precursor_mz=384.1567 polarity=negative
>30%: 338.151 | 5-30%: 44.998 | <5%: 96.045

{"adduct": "[M+HCOO]-", "candidate_formulas": "C19H21N3O3 (+0.6 ppm), C12H27ClN5O2P (-1.7 ppm), C16H25ClF3NO (+2.4 ppm), C11H25N5O5S (+2.5 ppm), C18H26ClNO3 (-4.8 ppm); 23 CHNOPSFCl formulas within 5 ppm", "formula": "C19H21N3O3", "groups": "amide; benzene ring; indole; furan", "smiles": "O=C(CCCc1c[nH]c2ccccc12)NCC(=O)NCc1ccco1", "instrument": "Orbitrap ID-X", "collision_energy": "20% (normalized)"}
